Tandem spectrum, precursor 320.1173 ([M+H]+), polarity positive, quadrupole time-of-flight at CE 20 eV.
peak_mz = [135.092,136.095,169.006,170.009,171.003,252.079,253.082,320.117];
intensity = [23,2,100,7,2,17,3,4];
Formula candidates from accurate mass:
C10H22FNO7S (-0.2 ppm), C12H19FN3O4P (+0.9 ppm), C12H11F2N9 (-1.6 ppm), C9H18ClN9S (+1.8 ppm), C16H18ClN3O2 (+4.0 ppm); 50 CHNOPSFCl formulas within 10 ppm
Identify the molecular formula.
C16H18ClN3O2
Contained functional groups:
amide; methoxy; benzene ring; piperidine; pyrazole; aryl chloride
Best-matching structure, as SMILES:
COc1cc(C(=O)N2CCCCC2c2cn[nH]c2)ccc1Cl
